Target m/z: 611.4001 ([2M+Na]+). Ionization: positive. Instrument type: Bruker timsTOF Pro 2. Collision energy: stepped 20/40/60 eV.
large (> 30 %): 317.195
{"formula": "C15H26N4O2"}
